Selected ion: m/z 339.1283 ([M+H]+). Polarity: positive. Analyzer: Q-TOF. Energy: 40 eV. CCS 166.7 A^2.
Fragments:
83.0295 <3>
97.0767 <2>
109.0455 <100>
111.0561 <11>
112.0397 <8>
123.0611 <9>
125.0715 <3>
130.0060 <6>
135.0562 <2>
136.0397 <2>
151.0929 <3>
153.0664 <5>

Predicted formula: C17H20ClFN2O2. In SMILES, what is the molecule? Cc1noc(Cl)c1CCC(=O)NCC(C)(C)c1ccc(F)cc1.
